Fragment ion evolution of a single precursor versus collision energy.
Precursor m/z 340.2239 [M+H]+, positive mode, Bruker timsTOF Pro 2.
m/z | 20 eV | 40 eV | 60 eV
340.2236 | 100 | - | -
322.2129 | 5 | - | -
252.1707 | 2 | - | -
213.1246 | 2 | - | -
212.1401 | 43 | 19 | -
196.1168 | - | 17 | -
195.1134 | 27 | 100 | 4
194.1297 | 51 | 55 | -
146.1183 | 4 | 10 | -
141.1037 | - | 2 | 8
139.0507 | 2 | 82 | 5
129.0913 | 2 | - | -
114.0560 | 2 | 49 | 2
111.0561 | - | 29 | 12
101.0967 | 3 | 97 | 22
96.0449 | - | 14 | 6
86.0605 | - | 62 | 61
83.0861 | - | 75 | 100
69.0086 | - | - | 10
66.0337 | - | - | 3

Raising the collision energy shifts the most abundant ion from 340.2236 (C17H30N3O4+) to 83.0861 (C6H11+).
fragments	212.1401 C10H18N3O2+, 195.1134 C10H15N2O2+, 194.1297 C10H16N3O+, 146.1183 C7H16NO2+, 139.0507 C6H7N2O2+, 111.0561 C5H7N2O+, 101.0967 C6H13O+, 96.0449 C5H6NO+
formula	C17H29N3O4
smiles	CC(C)(C)c1noc(CCCC(=O)NC(C)(C)C(C)(C)C(=O)O)n1
